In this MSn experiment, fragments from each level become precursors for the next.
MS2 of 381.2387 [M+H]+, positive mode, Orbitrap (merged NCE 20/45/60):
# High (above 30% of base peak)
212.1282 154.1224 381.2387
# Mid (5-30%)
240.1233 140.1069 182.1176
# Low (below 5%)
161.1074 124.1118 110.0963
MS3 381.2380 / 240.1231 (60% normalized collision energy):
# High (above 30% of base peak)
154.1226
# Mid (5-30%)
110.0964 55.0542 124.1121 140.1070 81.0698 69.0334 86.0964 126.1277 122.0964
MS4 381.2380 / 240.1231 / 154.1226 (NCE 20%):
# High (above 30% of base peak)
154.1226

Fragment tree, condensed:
C20H33N2O5+, minus C8H15NO gives C12H18NO4+, minus C3H2O3 gives C9H16NO+
formula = C20H32N2O5
smiles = C1N(C(=O)COCC(=O)N2CC(C)(C)C3COCC32)C2COCC2C1(C)C
